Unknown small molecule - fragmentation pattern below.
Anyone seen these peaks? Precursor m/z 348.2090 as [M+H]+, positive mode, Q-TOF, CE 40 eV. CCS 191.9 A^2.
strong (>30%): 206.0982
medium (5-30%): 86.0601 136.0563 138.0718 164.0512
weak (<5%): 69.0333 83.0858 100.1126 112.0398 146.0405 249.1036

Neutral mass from [M+H]+: 348.2090 - 1.0073 = 347.2017 Da.
How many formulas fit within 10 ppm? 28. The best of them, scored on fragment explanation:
C10H28F2N7O2P +2.0 ppm, 65%
C19H26FN3O2 +2.4 ppm, 98%
C9H24F3N9O2 +3.5 ppm, 66%
C12H23F2N9O +6.8 ppm, 30%
C14H29N5O3S +7.5 ppm, 92%
Fragment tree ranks C19H26FN3O2 first (+2.4 ppm, RDBE 8).
My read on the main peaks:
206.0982 C12H13FNO+, loss of C7H14N2O
164.0512 C9H7FNO+, loss of C10H20N2O
138.0718 C8H9FN+, loss of C11H18N2O2
136.0563 C8H7FN+, loss of C11H20N2O2
112.0398 C5H6NO2+, loss of C14H21FN2
100.1126 C6H14N+, loss of C13H13FN2O2
86.0601 C4H8NO+, loss of C15H19FN2O
Fragmentation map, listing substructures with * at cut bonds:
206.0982 *CCCC(=O)N1CCc2cc(F)ccc21
164.0512 *C(=O)N1CCc2cc(F)ccc21
138.0718 *N1CCc2cc(F)ccc21
136.0563 *N1CCc2cc(F)ccc21
Formula C19H26FN3O2 - structure O=C(NCCCC(=O)N1CCc2cc(F)ccc21)NC1CCCCC1.
